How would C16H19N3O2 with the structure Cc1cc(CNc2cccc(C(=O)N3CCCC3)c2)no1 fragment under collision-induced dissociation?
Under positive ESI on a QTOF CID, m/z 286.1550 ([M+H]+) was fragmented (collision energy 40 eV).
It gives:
over 30%: 132.0450, 134.0605, 144.0689, 172.0638, 203.1189, 215.0821
5 to 30%: 106.0655, 145.0764
Ion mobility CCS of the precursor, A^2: 165.6
